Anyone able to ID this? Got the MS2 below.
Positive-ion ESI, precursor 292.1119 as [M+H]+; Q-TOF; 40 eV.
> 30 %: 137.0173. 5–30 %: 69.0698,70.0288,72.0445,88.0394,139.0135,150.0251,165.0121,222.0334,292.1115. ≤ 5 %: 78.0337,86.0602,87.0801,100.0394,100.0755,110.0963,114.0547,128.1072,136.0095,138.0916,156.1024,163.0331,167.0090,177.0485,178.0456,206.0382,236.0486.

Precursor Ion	C14H18N3O2S+
Formula	C14H17N3O2S
Groups	amide; pyridine; morpholine; thiazole
Smiles	CCC1(C)COCCN1C(=O)c1nc2cnccc2s1
Name	3-ethyl-3-methyl-4-{[1,3]thiazolo[4,5-c]pyridine-2-carbonyl}morpholine
